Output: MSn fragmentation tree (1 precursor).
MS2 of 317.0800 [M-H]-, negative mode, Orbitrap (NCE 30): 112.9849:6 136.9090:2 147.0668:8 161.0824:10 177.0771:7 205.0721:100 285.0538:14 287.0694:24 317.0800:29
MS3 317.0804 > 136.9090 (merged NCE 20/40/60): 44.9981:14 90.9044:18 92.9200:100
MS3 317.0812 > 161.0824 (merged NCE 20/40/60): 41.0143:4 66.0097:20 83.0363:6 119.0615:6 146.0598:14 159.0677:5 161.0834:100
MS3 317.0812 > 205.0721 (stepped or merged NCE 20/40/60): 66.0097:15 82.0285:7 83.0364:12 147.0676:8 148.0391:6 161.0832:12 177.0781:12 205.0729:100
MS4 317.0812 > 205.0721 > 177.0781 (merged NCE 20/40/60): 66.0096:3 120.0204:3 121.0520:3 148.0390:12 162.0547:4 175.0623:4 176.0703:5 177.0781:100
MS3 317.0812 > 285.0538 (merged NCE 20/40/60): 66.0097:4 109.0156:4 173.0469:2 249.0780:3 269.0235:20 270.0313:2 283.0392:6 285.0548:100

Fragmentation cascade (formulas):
C15H14ClN4O2- -(C7H5ClO2)-> C8H9N4-
C15H14ClN4O2- -(C6H5Cl)-> C9H9N4O2- -(CO)-> C8H9N4O-
C15H14ClN4O2- -(CH4O)-> C14H10ClN4O-
1. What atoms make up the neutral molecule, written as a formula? C15H15ClN4O2
2. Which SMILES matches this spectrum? CCC1=C(C(=O)OC)C(c2ccccc2Cl)N2NC=NC2=N1
